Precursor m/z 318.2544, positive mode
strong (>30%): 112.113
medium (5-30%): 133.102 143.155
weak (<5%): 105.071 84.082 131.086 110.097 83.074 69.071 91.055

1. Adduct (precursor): [M+H]+
2. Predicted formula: C19H31N3O
3. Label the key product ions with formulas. 143.155 C8H19N2+; 133.102 C10H13+; 112.113 C7H14N+; 105.071 C8H9+; 84.082 C5H10N+
4. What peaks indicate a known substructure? 84.082 = tetrahydropyridinium (piperidine type)
5. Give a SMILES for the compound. Cc1ccc(C)c(C(C)NC(=O)N(C)C2CCN(C)CC2C)c1
6. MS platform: Bruker timsTOF Pro 2
7. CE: 40 eV
8. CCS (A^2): 181.7
